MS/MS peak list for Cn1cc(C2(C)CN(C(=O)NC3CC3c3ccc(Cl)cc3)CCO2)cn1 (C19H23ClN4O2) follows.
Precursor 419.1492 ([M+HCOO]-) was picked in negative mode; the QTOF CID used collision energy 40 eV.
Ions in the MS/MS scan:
+++ (over 30%) at m/z 96.046 123.055 150.103 192.022.
++ (5 to 30%) at m/z 164.028 166.043 180.113 192.029.
+ (up to 5%) at m/z 164.031 165.009 166.040 180.119.
Ion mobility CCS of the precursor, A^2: 202.1
